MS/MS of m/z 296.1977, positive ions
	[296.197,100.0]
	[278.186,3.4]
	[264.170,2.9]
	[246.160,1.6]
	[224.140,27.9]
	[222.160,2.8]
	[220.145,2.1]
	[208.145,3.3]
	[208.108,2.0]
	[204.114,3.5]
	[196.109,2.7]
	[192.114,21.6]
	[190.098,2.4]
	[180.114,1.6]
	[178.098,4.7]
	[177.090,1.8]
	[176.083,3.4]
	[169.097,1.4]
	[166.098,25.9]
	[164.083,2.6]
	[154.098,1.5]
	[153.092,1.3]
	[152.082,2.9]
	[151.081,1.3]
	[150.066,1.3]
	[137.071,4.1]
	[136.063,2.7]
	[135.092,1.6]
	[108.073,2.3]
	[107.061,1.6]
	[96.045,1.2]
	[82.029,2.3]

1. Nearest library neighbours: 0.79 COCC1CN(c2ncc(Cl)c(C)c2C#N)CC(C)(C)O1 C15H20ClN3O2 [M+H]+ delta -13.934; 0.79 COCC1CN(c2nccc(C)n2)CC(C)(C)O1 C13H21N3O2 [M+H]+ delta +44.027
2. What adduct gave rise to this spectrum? [M+H]+
3. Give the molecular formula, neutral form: C15H25N3O3
4. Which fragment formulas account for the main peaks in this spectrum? 278.186 C15H24N3O2+; 224.140 C11H18N3O2+; 204.114 C11H14N3O+; 192.114 C10H14N3O+; 178.098 C9H12N3O+; 176.083 C9H10N3O+; 166.098 C8H12N3O+; 137.071 C7H9N2O+
5. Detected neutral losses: H2O (water) to 278.186
6. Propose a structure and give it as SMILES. COCC1CN(c2nc(C)nc(OC)c2C)CC(C)(C)O1
7. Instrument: Bruker timsTOF Pro 2
8. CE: stepped 20/40/60 eV
9. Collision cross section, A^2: 165.4
